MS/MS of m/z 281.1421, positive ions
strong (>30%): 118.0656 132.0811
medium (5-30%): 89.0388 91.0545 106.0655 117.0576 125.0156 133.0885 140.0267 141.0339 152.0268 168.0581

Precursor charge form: [M+H]+. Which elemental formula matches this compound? C15H21ClN2O. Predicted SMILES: Cc1cc(Cl)ccc1NC(C)C(=O)NC1CCCC1. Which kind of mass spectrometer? Bruker timsTOF Pro 2. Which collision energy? 60 eV. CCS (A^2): 171.3.
